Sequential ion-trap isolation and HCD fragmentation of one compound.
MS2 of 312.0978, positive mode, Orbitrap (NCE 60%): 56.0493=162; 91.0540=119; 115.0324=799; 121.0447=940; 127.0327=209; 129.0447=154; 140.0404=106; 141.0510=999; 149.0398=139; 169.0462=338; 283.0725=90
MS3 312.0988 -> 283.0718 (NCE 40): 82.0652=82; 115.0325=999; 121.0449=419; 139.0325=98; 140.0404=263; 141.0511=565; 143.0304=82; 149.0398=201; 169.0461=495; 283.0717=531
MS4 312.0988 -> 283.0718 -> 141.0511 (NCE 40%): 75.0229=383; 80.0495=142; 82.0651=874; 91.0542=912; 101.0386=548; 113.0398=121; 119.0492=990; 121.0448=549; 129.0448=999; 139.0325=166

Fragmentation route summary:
C14H16F2N3OS+ -(CH3N)-> C13H13F2N2OS+ -(C5H6N2OS)-> C8H7F2+
Precursor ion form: [M+H]+. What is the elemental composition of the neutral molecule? C14H15F2N3OS. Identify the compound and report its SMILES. c1[nH]c(=S)n(C2COc3c(F)cc(F)cc3C2)c1CCN. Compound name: Etamicastat.
